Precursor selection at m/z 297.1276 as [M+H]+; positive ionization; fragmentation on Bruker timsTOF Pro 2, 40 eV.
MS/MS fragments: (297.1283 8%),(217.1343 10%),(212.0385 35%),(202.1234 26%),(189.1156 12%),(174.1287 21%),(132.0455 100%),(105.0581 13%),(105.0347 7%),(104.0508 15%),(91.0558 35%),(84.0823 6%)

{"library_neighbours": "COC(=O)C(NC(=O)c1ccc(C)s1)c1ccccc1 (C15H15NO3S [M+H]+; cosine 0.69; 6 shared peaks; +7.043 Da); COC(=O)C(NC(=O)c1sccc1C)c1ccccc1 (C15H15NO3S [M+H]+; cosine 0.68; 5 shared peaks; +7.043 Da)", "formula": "C14H20N2O3S", "fragments": "212.0385 C9H10NO3S+; 202.1234 C13H16NO+; 189.1156 C12H15NO+; 174.1287 C12H16N+; 132.0455 C8H6NO+; 105.0581 C7H7N+; 104.0508 C7H6N+; 91.0558 C7H7+", "neutral_losses": "C5H11N (piperidine) to 212.0385", "smiles": "CS(=O)(=O)NCc1ccc(C(=O)N2CCCCC2)cc1"}
